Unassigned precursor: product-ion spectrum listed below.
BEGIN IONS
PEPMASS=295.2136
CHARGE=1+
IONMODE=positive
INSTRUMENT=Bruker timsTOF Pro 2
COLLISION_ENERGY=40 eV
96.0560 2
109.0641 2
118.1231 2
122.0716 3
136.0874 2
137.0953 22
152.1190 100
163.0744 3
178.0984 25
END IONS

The [M+H]+ assignment implies a neutral mass of 295.2136 - 1.0073 = 294.2063 Da.
10 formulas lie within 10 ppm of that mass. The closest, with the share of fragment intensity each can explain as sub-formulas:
C15H26N4O2 +2.5 ppm, 100%
C13H31N2O3P -3.1 ppm, 84%
C8H23FN10O +7.8 ppm, 94%
Formula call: C15H26N4O2 | +2.5 ppm | RDBE 5
My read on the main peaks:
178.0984 C9H12N3O+, loss of C6H15NO
152.1190 C8H14N3+, loss of C7H13NO2
Substructures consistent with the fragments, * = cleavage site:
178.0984 *C(=O)Nc1ccc(C(C)(C)C)nn1
152.1190 *Nc1ccc(C(C)(C)C)nn1
The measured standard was 1-(6-tert-butylpyridazin-3-yl)-3-[(2S)-1-hydroxy-3,3-dimethylbutan-2-yl]urea (C15H26N4O2), SMILES C(CO)(NC(=O)Nc1ccc(C(C)(C)C)nn1)C(C)(C)C.
